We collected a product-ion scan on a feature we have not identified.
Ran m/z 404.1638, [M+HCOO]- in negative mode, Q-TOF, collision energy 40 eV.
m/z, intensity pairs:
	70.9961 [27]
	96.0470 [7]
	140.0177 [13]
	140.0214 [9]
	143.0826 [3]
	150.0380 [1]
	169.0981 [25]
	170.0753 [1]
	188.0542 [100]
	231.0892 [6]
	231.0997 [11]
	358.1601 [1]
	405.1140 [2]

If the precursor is [M+HCOO]-, then M = 404.1638 - 44.9982 = 359.1656 Da.
Of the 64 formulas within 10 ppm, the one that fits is C19H25N3O2S (-3.2 ppm, RDBE 9).
MS2 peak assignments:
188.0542 C11H10NS-, loss of C9H16N2O4
169.0981 C8H13N2O2-, loss of C12H13NO2S
96.0470 C5H6NO-, loss of C15H20N2O3S
Identified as 3-{1-[4-methyl-2-(4-methylphenyl)-1,3-thiazol-5-yl]ethyl}-1-(oxan-4-yl)urea (C19H25N3O2S); SMILES: Cc1ccc(-c2nc(C)c(C(C)NC(=O)NC3CCOCC3)s2)cc1
